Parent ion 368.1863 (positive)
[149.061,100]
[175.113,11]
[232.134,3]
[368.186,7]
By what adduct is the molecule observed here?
[M+H]+
Which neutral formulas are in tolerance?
C15H31ClN3O3P (-0.4 ppm), C22H25NO4 (+1.8 ppm), C12H23F2N7O4 (+2.9 ppm), C13H30N5O3PS (-4.6 ppm), C10H22F5N7O2 (+9.6 ppm); 53 CHNOPSFCl formulas within 10 ppm
Molecular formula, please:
C22H25NO4
Formula, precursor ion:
C22H26NO4+
Q: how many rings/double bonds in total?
11
Detected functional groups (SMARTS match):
amide; benzene ring
What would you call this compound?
N-[(2,3-dihydro-1,4-benzodioxin-6-yl)methyl]-4-(4-methylphenyl)oxane-4-carboxamide
Give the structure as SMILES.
O1CCOc2ccc(CNC(=O)C3(c4ccc(C)cc4)CCOCC3)cc21
Instrument:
Bruker timsTOF Pro 2
CE:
20 eV
Collision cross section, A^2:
187.0
